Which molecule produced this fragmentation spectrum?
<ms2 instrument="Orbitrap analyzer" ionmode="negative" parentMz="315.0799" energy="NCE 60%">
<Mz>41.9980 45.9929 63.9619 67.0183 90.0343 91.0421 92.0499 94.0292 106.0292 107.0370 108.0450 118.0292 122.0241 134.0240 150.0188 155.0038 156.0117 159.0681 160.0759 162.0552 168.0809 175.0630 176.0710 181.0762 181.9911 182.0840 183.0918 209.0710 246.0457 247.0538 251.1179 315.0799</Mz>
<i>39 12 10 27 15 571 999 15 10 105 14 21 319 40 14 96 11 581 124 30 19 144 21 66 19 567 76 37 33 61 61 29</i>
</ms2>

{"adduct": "[M-H]-", "neutral_mass": "316.0882", "precursor_ion": "C16H15N2O3S-", "fragments": "159.0681 C10H9NO-, 92.0499 C6H6N-, 91.0421 C6H5N-", "diagnostic_ions": "41.9980 = cyanate", "formula": "C16H16N2O3S", "rdbe": "10", "groups": "amide; aniline nitrogen; sulfonamide; benzene ring", "smiles": "O=C(Nc1ccc(S(=O)(=O)Nc2ccccc2)cc1)C1CC1", "name": "N-[4-(anilinosulfonyl)phenyl]cyclopropanecarboxamide"}
